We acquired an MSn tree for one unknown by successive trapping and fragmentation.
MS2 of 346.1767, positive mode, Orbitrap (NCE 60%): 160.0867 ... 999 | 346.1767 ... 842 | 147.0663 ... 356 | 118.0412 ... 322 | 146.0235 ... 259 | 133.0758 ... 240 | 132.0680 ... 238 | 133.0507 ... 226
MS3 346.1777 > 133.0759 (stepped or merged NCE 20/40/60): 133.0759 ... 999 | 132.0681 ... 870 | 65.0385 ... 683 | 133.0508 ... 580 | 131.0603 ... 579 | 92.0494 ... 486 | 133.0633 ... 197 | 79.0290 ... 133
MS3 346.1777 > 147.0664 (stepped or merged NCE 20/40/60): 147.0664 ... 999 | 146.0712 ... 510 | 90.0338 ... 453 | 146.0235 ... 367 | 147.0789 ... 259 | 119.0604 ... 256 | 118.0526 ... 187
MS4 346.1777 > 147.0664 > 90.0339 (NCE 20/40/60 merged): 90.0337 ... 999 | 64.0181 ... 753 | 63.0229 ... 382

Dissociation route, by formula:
C19H20N7+ -(C11H11N5)-> C8H9N2+
C19H20N7+ -(C12H13N3)-> C7H7N4+ -(CH3N3)-> C6H4N+
Adduct	[M+H]+
Formula	C19H19N7
Name	2-[5-(1-methyl-1H-1,3-benzodiazol-2-yl)-octahydropyrrolo[3,4-c]pyrrol-2-yl]pyrimidine-4-carbonitrile
Smiles	Cn1c(N2CC3CN(c4nccc(C#N)n4)CC3C2)nc2ccccc21
